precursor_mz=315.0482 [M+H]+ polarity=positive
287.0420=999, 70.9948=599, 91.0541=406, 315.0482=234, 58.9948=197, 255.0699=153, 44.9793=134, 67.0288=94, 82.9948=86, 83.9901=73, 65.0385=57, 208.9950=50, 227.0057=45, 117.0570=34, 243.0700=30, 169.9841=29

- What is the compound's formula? C13H10N6S2
- Calculated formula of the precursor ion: C13H11N6S2+
- Any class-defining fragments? 91.0541 = benzyl/tropylium
- Compound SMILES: Cc1nnsc1-c1nn2c(Cc3ccccc3)nnc2s1
- Proper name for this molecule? 3-benzyl-6-(4-methyl-1,2,3-thiadiazol-5-yl)[1,2,4]triazolo[3,4-b][1,3,4]thiadiazole
- Instrument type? Orbitrap ID-X, MSn scans merged into one pseudo-MS2
- Collision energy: NCE 15/20/40/60 merged
